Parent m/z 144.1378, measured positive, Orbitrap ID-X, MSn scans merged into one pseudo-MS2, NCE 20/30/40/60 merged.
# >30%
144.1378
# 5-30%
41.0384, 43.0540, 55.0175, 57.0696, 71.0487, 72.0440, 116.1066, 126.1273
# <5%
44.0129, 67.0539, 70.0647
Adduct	[M+H]+
Formula	C8H17NO
Class	Carboximidic acids
Smiles	CCCC(CCC)C(N)=O
Name	Valpromide
